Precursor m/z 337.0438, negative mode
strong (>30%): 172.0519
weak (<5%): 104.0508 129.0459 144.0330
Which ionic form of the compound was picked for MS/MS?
[M-H]-
Molecular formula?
C13H14N4O3S2
In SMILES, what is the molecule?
Cc1nnc(NC(=O)c2ccc(N3CCCS3(=O)=O)cc2)s1
Which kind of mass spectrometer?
Bruker timsTOF Pro 2
Which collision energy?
60 eV
Collision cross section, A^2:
184.0
